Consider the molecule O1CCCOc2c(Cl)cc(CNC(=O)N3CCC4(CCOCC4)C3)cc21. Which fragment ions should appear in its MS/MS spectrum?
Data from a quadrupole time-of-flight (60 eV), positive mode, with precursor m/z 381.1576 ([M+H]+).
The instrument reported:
[77.040] 8.5 [C6H5+]
[79.055] 5.1 [C6H7+]
[81.071] 4.2 [C6H9+]
[91.055] 3.8 [C7H7+]
[95.087] 3.7 [C7H11+]
[105.071] 9.0 [C8H9+]
[111.000] 6.0 [C6H4Cl+]
[113.016] 5.2 [C6H6Cl+]
[115.055] 5.8 [C9H7+]
[116.063] 2.9 [C9H8+]
[133.065] 3.7 [C9H9O+]
[138.093] 12.8 [C8H12NO+]
[138.995] 8.7 [C7H4ClO+]
[141.011] 3.7 [C7H6ClO+]
[157.006] 28.5 [C7H6ClO2+]
[168.103] 2.4 [C9H14NO2+]
[169.006] 100.0 [C8H6ClO2+]
[197.037] 15.5 [C10H10ClO2+]
